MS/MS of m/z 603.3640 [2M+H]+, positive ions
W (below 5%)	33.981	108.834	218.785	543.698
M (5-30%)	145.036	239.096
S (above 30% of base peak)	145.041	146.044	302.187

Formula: C17H23N3O2
Fragments: 302.187 C17H24N3O2+; 145.041 C8H5N2O+
Rdbe: 8
Smiles: CC(C)(CNC(=O)c1cnc2cc[nH]c2c1)C1CCOCC1
Instrument: Bruker timsTOF Pro 2
Collision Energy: 60 eV
Ccs: 237.2
